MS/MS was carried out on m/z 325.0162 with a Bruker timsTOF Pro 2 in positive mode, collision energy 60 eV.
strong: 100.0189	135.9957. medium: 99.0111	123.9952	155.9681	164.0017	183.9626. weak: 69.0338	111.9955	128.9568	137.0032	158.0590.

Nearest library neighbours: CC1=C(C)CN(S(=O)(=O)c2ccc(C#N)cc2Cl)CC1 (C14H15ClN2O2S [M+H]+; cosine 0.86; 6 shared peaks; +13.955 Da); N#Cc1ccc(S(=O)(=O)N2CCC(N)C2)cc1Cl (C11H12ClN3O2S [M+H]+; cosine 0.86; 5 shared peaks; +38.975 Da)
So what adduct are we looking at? [M+H]+
Mass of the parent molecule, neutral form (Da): 324.0084
Which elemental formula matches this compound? C12H9ClN4O3S
Translate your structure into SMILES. N#Cc1ccc(S(=O)(=O)Nc2noc(C3CC3)n2)c(Cl)c1
